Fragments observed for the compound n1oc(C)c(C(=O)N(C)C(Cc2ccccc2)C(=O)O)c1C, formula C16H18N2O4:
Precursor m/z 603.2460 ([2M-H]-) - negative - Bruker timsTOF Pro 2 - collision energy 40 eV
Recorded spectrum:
Ion m/z  Height  Annotation
153.0700  4
301.1193  100  C16H17N2O4-
CCS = 233.4
